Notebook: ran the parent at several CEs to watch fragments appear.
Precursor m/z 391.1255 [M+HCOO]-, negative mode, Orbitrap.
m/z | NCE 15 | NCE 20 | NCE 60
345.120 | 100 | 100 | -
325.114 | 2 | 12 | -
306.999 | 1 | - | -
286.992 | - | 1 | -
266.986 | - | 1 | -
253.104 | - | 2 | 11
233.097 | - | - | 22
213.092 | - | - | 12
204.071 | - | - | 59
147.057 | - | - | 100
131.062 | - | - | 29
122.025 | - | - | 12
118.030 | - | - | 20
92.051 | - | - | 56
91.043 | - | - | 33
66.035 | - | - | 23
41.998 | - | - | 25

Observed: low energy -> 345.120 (C14H19F2N4O2S-) base peak; high energy -> 147.057 (C8H7N2O-) base peak.
Which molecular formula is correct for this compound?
C14H20F2N4O2S
Canonical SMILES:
N(C)(C)S(=O)(=NC)c1ccc(NC(=O)N2CCC(F)(F)C2)cc1
